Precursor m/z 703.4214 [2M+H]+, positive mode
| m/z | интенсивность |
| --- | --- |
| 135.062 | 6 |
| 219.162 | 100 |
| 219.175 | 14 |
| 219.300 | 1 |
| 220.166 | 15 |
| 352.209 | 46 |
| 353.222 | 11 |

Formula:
C20H25N5O
Exercise: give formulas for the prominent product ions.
219.162 C12H19N4+
Give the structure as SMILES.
Cc1cnccc1CC(=O)N1CC(c2nc(C3CC3)n[nH]2)C(C2CC2)C1
Instrument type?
Bruker timsTOF Pro 2
Collision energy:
40 eV
CCS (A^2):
277.9
